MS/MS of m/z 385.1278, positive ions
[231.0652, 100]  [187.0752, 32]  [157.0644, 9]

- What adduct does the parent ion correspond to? [M+H]+
- Formula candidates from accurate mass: C21H20O7 (-1.0 ppm), C18H12N10O (+2.5 ppm), C19H26Cl2N2S (+3.0 ppm); 74 CHNOPSFCl formulas within 5 ppm
- What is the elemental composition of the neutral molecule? C21H20O7
- Natural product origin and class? Shikimates and Phenylpropanoids; Lignans; Arylnaphthalene and aryltetralin lignans
- Functional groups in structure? lactone; phenol; methoxy; benzene ring
- Proposed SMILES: C1c2cc3c(cc2C(c2cc(OC)c(O)c(OC)c2)C2C(=O)OCC12)OCO3
- Can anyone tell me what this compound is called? 4'-Demethyldeoxypodophyllotoxin
- Which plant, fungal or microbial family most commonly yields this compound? Berberidaceae
- Instrument: Orbitrap ID-X
- Which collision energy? NCE 20%
